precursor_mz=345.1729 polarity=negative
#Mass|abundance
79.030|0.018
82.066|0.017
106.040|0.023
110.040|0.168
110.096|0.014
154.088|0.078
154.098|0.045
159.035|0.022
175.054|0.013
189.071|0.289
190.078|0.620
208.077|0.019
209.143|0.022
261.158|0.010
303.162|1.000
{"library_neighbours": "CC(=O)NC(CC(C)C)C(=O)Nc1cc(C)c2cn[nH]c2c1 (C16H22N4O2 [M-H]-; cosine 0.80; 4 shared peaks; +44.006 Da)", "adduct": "[M-H]-", "formula": "C18H23FN4O2", "precursor_ion": "C18H22FN4O2-", "name": "(2S)-2-acetamido-N-[1-(3-fluorophenyl)-5-methyl-1H-pyrazol-3-yl]-4-methylpentanamide", "smiles": "CC(=O)NC(CC(C)C)C(=O)Nc1cc(C)n(-c2cccc(F)c2)n1", "instrument": "Bruker timsTOF Pro 2", "collision_energy": "40 eV", "ccs": "203.8"}
